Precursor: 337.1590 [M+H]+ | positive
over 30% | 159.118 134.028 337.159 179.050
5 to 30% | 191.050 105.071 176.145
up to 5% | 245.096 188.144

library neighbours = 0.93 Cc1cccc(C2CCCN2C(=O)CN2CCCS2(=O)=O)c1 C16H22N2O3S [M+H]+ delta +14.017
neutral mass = 336.1508
formula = C17H24N2O3S
fragments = 159.118 C12H15+, 134.028 C4H8NO2S+, 105.071 C8H9+
smiles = Cc1ccc(C2CCCCN2C(=O)CN2CCCS2(=O)=O)cc1
name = 2-{2-[2-(4-methylphenyl)piperidin-1-yl]-2-oxoethyl}-1lambda6,2-thiazolidine-1,1-dione
instrument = Bruker timsTOF Pro 2
collision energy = 20 eV
ccs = 179.5
